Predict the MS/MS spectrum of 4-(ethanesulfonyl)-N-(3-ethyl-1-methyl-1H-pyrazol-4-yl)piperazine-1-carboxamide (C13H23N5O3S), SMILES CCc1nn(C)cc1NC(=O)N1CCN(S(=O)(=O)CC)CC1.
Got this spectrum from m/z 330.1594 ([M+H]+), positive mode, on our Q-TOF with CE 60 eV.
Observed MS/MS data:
mz|INTENSITY %|Annotation
69.045|22|C3H5N2+
81.045|20|C4H5N2+
85.076|23|C4H9N2+
96.056|14|C4H6N3+
124.051|81|C5H6N3O+
136.052|14|C6H6N3O+
137.059|20|
152.083|100|C7H10N3O+
CCS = 174.8
